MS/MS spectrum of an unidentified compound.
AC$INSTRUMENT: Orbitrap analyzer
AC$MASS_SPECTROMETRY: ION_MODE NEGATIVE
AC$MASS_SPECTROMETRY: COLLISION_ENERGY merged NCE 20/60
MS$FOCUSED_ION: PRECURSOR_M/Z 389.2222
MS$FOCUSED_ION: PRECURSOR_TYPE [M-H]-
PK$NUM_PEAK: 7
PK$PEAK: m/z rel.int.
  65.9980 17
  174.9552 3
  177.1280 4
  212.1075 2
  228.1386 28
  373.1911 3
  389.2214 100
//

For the [M-H]- case the neutral comes to 389.2222 + 1.0073 = 390.2295 Da.
Entry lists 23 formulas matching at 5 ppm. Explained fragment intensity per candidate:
C18H27FN8O +0.7 ppm, 90%
C17H34N4O4S -1.5 ppm, 41%
C15H28F2N8O2 -2.2 ppm, 41%
C25H30N2O2 -3.2 ppm, 94%
best_formula=C25H30N2O2 ppm_error=-3.2 rdbe=12
Key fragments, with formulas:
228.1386 C15H18NO-, loss of C10H11NO
177.1280 C12H17O-, loss of C13H12N2O
Substructures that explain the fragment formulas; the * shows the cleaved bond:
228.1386 *C(C#N)=Cc1cc(C(C)C)c(O)c(C(C)C)c1
177.1280 *c1cc(C(C)C)c(O)c(C(C)C)c1
What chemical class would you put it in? Phenylpropanoids and polyketides > Cinnamic acids and derivatives > Hydroxycinnamic acids and derivatives
Hence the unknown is c1c(C=C(C#N)C(=O)NCCCc2ccccc2)cc(C(C)C)c(O)c1C(C)C, corresponding to C25H30N2O2.
